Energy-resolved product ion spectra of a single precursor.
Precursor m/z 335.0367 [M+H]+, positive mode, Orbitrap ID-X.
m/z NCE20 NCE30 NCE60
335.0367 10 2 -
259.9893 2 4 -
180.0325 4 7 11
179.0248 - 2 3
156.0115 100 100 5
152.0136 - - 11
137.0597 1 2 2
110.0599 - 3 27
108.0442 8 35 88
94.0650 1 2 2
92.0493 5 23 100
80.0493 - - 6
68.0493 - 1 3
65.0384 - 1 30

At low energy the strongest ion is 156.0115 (C6H6NO2S+), but at high energy 92.0493 (C6H6N+) outgrows it.
Formula	C14H11ClN4O2S
Class	Benzenoids > Benzene and substituted derivatives > Benzenesulfonamides
Smiles	Nc1ccc(S(=O)(=O)Nc2cnc3c(Cl)cccc3n2)cc1
Name	Chlorsulfaquinoxaline
